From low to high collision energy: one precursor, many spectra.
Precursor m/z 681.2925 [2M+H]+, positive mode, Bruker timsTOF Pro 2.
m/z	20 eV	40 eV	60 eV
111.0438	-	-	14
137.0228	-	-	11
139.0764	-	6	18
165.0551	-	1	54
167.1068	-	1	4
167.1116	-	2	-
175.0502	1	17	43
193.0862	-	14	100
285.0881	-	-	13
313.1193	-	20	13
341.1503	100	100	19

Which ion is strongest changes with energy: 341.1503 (C19H21N2O4+) at the low end, 193.0862 (C11H13O3+) at the high end.
Fragment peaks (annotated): 341.1503 C19H21N2O4+; 313.1193 C17H17N2O4+; 285.0881 C15H13N2O4+; 193.0862 C11H13O3+; 175.0502 C9H7N2O2+; 165.0551 C9H9O3+; 139.0764 C8H11O2+. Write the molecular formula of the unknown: C19H20N2O4. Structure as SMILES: CCOc1ccc(C(=O)Nc2ccc3c(c2)C(=O)NC3)cc1OCC. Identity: 3,4-diethoxy-N-(3-oxo-2,3-dihydro-1H-isoindol-5-yl)benzamide.
